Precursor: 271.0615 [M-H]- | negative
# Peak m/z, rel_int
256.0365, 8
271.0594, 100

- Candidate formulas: C6H14F2N6S2 (-0.6 ppm), C11H8F4N4 (+1.0 ppm), C15H12O5 (+1.1 ppm); 18 CHNOPSFCl formulas within 5 ppm
- Candidate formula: C15H12O5
- Assign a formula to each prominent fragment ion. 256.0365 C14H8O5-
- Classification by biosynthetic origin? Polyketides > Xanthones
- Canonical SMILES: COc1cc(O)c2c(=O)c3c(C)cc(O)cc3oc2c1
- Identify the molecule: Griseoxanthone C
- Instrument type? Orbitrap ID-X
- CE: NCE 20%
